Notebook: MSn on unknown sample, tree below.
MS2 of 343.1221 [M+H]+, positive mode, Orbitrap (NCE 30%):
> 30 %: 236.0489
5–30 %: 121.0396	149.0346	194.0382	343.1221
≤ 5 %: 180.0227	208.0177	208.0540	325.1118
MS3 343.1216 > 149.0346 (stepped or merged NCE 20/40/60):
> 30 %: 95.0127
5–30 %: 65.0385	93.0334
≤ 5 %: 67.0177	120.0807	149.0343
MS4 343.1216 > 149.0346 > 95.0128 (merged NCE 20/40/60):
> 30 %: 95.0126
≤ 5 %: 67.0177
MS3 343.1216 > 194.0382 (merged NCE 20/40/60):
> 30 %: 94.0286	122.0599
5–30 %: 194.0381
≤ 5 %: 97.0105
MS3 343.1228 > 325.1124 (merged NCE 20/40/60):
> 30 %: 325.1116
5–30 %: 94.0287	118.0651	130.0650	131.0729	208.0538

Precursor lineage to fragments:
C17H19N4O2S+ -(C9H11NO)-> C8H8N3OS+
C17H19N4O2S+ -(H2O)-> C17H17N4OS+
1. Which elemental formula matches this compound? C17H18N4O2S
2. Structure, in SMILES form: CCn1c(SCC(=O)Nc2ccccc2C)nnc1-c1ccco1
